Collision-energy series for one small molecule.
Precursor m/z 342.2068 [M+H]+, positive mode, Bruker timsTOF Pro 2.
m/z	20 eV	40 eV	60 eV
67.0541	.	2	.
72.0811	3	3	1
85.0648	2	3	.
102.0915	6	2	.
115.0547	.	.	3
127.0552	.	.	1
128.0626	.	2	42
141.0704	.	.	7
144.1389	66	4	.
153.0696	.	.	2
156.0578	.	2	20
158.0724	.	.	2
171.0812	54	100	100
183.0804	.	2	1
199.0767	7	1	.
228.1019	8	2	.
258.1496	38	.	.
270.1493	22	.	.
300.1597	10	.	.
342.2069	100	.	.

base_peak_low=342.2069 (C21H28NO3+); base_peak_high=171.0812 (C12H11O+)
Fragment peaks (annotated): 300.1597 C18H22NO3+; 270.1493 C17H20NO2+; 258.1496 C16H20NO2+; 171.0812 C12H11O+; 156.0578 C11H8O+; 144.1389 C8H18NO+; 128.0626 C10H8+. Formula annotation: C21H27NO3. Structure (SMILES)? c12cc(OC)ccc1cccc2CC(=O)N(C(C)C)C1CCOCC1. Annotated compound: 2-(7-methoxynaphthalen-1-yl)-N-(oxan-4-yl)-N-(propan-2-yl)acetamide.
